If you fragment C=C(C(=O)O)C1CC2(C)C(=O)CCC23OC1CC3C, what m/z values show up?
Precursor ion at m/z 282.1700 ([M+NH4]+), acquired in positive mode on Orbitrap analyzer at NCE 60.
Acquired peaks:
167.1069 77 C10H15O2+
159.1169 36 C12H15+
149.0962 32 C10H13O+
145.1013 30 C11H13+
131.0855 100 C10H11+
123.0803 59 C8H11O+
121.1011 37 C9H13+
119.0854 36 C9H11+
107.0853 45 C8H11+
105.0697 55 C8H9+
93.0696 34 C7H9+
91.0540 34 C7H7+
